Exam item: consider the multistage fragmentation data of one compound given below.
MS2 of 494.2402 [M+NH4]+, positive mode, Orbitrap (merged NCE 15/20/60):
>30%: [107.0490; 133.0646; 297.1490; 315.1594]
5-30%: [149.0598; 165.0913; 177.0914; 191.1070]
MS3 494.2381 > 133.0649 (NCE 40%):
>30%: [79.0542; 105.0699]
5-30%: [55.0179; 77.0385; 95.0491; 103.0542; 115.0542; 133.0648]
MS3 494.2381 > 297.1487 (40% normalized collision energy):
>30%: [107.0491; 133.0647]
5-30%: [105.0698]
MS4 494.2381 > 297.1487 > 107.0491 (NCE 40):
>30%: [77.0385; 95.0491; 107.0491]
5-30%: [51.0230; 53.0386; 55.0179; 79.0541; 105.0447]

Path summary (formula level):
C25H36NO9+ -(C16H27NO8)-> C9H9O+
C25H36NO9+ -(C6H15NO6)-> C19H21O3+ -(C12H14O2)-> C7H7O+
1. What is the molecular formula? C25H32O9
2. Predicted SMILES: O=C(CCc1ccc(O)cc1)CC(CCc1ccc(O)cc1)OC1OC(CO)C(O)C(O)C1O
3. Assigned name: 1,7-bis(4-hydroxyphenyl)-5-[(2R,3R,4S,5S,6R)-3,4,5-trihydroxy-6-(hydroxymethyl)oxan-2-yl]oxyheptan-3-one
